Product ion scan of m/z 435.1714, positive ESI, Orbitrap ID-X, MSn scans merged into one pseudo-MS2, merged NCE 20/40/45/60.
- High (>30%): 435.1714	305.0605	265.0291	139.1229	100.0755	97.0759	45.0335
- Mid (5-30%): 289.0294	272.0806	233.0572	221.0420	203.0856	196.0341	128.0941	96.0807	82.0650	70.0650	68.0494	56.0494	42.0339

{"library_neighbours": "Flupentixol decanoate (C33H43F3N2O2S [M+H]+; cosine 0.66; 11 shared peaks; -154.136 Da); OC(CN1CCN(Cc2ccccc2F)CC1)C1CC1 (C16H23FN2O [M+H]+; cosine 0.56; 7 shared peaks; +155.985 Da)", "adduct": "[M+H]+", "neutral_mass": "434.1640", "formula": "C23H25F3N2OS", "fragments": "265.0291 C14H8F3S+, 139.1229 C8H15N2+, 97.0759 C5H9N2+", "smiles": "c1cc(C(F)(F)F)cc2c1Sc1ccccc1C2=CCCN1CCN(CCO)CC1", "name": "Flupenthixol"}
